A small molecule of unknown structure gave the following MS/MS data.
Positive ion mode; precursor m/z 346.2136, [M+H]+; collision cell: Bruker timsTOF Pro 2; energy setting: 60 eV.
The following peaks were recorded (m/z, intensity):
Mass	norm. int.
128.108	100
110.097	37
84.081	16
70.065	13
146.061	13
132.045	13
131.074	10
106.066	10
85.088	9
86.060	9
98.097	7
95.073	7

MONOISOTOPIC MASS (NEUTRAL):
345.2052
Fragment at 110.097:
C7H12N+
What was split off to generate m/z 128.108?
C12H14N2O2
Molecular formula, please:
C19H27N3O3
What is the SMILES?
CC1CN(CC(=O)NCc2cccc(NC(=O)C3CC3)c2)CC(C)O1
